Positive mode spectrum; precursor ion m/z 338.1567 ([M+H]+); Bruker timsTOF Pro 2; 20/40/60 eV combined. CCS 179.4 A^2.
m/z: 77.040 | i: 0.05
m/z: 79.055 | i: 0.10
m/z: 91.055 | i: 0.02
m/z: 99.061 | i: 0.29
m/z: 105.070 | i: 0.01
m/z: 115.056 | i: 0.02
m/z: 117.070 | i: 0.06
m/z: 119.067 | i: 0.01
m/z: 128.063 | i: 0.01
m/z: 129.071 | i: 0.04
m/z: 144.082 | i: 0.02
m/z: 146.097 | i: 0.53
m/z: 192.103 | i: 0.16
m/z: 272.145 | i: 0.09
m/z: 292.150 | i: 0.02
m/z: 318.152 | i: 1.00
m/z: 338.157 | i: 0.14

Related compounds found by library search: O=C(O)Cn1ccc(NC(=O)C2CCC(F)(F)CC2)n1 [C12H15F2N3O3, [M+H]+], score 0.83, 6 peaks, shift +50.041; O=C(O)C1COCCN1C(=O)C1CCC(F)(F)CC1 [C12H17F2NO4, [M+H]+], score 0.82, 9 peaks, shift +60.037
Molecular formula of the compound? C18H21F2NO3
Any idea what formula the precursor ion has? C18H22F2NO3+
Major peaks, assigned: 318.152 C18H21FNO3+; 272.145 C17H19FNO+; 129.071 C7H10FO+; 99.061 C6H8F+
Observed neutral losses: FH (hydrogen fluoride) to 318.152
Groups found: carboxylic acid, amide, benzene ring, pyrrolidine
Suggested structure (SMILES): O=C(C1CCC(F)(F)CC1)N1CCC(C(=O)O)(c2ccccc2)C1
